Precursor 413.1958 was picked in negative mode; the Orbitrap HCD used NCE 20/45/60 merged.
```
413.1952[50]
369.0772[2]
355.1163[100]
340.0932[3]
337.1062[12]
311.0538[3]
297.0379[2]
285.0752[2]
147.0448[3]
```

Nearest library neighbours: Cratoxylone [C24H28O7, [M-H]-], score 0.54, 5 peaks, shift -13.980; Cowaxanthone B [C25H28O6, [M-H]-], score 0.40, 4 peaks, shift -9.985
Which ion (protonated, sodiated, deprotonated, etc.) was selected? [M-H]-
Formula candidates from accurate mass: C18H31FN6S2 (-1.2 ppm), C24H30O6 (-2.8 ppm), C19H34Cl2F2N2O (+3.5 ppm); 52 CHNOPSFCl formulas within 5 ppm
Which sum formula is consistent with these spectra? C24H30O6
Predicted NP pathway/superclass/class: Polyketides; Phloroglucinols
Canonical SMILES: CC(C)C(=O)c1c(O)cc(O)c2c1OC1=C(C(=O)C(C)(C)C(=O)C1(C)C)C2C(C)C
Proper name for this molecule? Myrtucommulone B
Reported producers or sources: Myrtus communis
